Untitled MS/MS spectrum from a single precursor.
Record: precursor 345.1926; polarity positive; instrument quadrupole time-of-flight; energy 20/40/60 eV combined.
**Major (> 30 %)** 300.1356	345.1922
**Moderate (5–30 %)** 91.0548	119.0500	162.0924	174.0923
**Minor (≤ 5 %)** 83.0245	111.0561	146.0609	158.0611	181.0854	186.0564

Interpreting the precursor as [M+H]+ gives M = 345.1926 - 1.0073, i.e. 344.1853 Da.
Of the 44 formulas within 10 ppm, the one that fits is C18H24N4O3 (+1.4 ppm, RDBE 9).
Diagnostic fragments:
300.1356 C16H18N3O3+, loss of dimethylamine or ethylamine (C2H7N)
174.0923 C11H12NO+, loss of C7H13N3O2
162.0924 C10H12NO+, loss of C8H13N3O2
146.0609 C9H8NO+, loss of C9H17N3O2
119.0500 C8H7O+, loss of C10H18N4O2
91.0548 C7H7+, loss of C11H18N4O3; benzyl/tropylium
Annotation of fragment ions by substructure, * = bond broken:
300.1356 *C(=O)c1ccccc1CN1CC(C)OC(c2nc(C)no2)C1
162.0924 *Cc1ccccc1C(=O)N(C)C
146.0609 *c1ccccc1C(=O)N(C)C
119.0500 *Cc1ccccc1C(*)=O
Verdict: Cc1noc(C2CN(Cc3ccccc3C(=O)N(C)C)CC(C)O2)n1 (formula C18H24N4O3).
Without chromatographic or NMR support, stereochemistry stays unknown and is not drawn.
